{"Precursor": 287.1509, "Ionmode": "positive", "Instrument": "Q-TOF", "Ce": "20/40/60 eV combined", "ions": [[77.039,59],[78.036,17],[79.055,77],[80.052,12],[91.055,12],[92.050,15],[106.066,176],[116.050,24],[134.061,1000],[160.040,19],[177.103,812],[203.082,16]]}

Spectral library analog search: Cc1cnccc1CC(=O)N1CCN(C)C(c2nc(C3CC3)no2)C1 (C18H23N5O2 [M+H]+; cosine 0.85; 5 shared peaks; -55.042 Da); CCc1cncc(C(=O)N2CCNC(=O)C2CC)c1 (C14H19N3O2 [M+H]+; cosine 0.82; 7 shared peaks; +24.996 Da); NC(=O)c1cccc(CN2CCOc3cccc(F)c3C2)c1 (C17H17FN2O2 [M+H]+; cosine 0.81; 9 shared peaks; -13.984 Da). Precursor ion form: [M+H]+. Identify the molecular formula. C15H18N4O2. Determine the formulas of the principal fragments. 177.103 C10H13N2O+, 134.061 C8H8NO+, 106.066 C7H8N+, 79.055 C6H7+, 77.039 C6H5+. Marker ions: 77.039 = phenyl. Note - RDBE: 9. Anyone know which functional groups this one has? amide; tertiary amine; benzene ring. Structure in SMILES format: CN(Cc1cccc(C(N)=O)c1)Cc1nnc(C2CC2)o1. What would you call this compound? 3-({[(5-cyclopropyl-1,3,4-oxadiazol-2-yl)methyl](methyl)amino}methyl)benzamide.
